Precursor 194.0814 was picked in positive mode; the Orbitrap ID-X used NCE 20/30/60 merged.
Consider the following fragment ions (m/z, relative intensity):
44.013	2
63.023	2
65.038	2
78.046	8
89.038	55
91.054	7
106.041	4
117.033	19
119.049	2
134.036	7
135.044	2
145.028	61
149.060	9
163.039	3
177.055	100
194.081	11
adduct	[M+H]+
precursor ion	C10H12NO3+
fragments	177.055 C10H9O3+; 149.060 C9H9O2+; 145.028 C9H5O2+; 134.036 C8H6O2+; 117.033 C8H5O+; 91.054 C7H7+; 89.038 C7H5+; 78.046 C6H6+
neutral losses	H3N (ammonia) to 177.055; CH3NO (formamide (or NH3 + CO)) to 149.060
formula	C10H11NO3
groups	amide; phenol; methoxy; benzene ring
smiles	COc1cc(C=CC(N)=O)ccc1O
name	Ferulamide
reported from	Hypecoum imberbe
